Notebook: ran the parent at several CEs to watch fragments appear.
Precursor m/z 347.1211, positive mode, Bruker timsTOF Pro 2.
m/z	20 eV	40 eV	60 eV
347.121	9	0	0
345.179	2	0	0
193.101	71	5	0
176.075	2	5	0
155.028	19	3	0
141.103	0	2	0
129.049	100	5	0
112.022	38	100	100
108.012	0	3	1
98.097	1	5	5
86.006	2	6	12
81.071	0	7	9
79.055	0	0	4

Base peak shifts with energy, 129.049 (C5H9N2S+) first, then 112.022 (C5H6NS+) at the top of the ramp.
Selected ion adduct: [M+H]+. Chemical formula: C13H22N4O3S2. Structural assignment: CC(NC(=O)NC1CCCCC1NS(C)(=O)=O)c1nccs1.
